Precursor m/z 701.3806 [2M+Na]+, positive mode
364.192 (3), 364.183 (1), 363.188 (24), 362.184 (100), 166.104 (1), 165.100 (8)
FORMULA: C20H25N3O2
FRAGMENTS: 362.184 C20H25N3NaO2+, 165.100 C7H14N2NaO+
SMILES: CCN1CCCN(C(=O)NCCc2cccc3ccccc23)CC1=O
NAME: 4-ethyl-N-[2-(naphthalen-1-yl)ethyl]-3-oxo-1,4-diazepane-1-carboxamide
INSTRUMENT: Bruker timsTOF Pro 2
COLLISION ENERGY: 60 eV
CCS: 259.3
